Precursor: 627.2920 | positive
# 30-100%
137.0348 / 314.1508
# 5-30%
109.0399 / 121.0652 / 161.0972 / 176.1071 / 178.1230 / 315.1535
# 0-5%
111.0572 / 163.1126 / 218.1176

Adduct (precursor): [2M+H]+
Proposed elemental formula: C17H19N3O3
Composition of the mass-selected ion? C34H39N6O6+
Groups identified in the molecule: amide; methoxy; benzene ring; pyrrolidine; pyrimidine
Give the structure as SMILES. COc1ccc(C2CCCN2C(=O)Cn2cccnc2=O)cc1
MS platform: Bruker timsTOF Pro 2
Which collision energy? 20/40/60 eV combined
CCS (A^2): 247.6
